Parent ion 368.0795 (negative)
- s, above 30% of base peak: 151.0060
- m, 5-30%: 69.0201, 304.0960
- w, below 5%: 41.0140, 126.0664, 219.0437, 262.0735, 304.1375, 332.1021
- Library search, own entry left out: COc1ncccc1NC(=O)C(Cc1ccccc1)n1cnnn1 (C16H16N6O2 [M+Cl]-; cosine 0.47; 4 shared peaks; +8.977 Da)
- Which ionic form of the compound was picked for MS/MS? [M+Cl]-
- Theoretical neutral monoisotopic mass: 333.1105
- Which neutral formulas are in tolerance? C14H24ClN3S2 (+0.2 ppm), C14H16ClN7O (-1.2 ppm), C12H26ClFNO2PS (+2.0 ppm), C12H20N3O6P (+3.4 ppm), C11H17ClFN7O2 (-4.6 ppm); 38 CHNOPSFCl formulas within 5 ppm
- Predicted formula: C14H16ClN7O
- Calc. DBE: 10
- Structure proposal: C(=O)(CCCn1cnnn1)NCCn1cnc2cc(Cl)ccc21
- Instrument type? Orbitrap ID-X
- CE: 30% (normalized)
